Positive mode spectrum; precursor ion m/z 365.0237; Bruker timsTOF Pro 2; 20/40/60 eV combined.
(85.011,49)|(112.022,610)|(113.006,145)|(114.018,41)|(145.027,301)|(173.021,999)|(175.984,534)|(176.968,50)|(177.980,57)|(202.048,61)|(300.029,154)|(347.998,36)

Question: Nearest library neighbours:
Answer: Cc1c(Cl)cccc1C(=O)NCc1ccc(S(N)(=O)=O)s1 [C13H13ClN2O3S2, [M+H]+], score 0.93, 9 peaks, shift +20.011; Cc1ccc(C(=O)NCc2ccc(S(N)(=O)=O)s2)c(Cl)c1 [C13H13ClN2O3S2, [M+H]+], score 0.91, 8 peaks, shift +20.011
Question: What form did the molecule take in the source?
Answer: [M+H]+
Question: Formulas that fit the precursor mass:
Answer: C13H11F3N2O3S2 (+0.3 ppm), C9H14ClFN2O8S (+5.7 ppm), C10H16Cl2F5O2P (-5.7 ppm), C18H5FN2O6 (+9.0 ppm), C10H15ClF2N2O4S2 (+9.5 ppm); 168 CHNOPSFCl formulas within 10 ppm
Question: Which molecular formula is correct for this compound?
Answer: C13H11F3N2O3S2
Question: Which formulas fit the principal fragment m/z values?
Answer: 347.998 C13H9F3NO3S2+; 202.048 C9H7F3NO+; 85.011 C4H5S+
Question: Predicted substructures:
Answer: amide, sulfonamide, benzene ring, thiophene, trifluoromethyl
Question: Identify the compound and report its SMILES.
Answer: NS(=O)(=O)c1ccc(CNC(=O)c2cccc(C(F)(F)F)c2)s1
